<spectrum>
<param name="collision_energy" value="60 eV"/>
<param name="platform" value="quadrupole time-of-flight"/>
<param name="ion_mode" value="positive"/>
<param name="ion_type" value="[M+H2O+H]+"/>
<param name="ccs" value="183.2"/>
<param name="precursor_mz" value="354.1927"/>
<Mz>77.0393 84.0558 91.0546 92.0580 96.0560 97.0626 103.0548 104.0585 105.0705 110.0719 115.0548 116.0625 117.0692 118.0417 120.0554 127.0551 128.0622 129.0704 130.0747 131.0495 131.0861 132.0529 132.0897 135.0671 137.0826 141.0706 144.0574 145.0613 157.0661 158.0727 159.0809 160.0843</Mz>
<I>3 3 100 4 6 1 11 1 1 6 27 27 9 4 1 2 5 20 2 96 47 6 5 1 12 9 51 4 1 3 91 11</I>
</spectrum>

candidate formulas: C18H26ClN3O (-4.7 ppm), C18H25NO5 (+4.7 ppm), C15H29NO5S (-5.3 ppm), C14H27FN3O3P (-7.6 ppm); 29 CHNOPSFCl formulas within 10 ppm
formula: C18H25NO5
fragments: 144.0574 C10H8O+; 131.0495 C9H7O+; 91.0546 C7H7+
groups: carboxylic acid; amide; benzene ring
smiles: Cc1ccc(OCC(=O)NCC(C(=O)O)C2CCOCC2)cc1C
